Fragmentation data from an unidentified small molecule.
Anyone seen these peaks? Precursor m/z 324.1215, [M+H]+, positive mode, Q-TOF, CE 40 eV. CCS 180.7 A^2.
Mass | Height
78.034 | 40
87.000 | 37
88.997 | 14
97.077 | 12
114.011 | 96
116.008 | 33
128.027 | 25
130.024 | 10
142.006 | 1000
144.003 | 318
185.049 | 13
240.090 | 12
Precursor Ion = C14H19ClN5O2+
Formula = C14H18ClN5O2
Rdbe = 8
Groups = amide; tertiary amine; piperazine; aryl chloride
Smiles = Cc1nc(CN2CCN(C(=O)c3cc(Cl)cn3C)CC2)no1
